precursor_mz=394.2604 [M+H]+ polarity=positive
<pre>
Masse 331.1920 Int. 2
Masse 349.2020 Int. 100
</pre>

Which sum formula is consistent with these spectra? C23H31N5O
MS2 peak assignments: 349.2020 C21H25N4O+
Structure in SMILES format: CN(C)CC1CC(O)CN1c1cc(N2CCC(=Cc3ccccc3)CC2)ncn1
Instrument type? Orbitrap ID-X
Collision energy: NCE 45
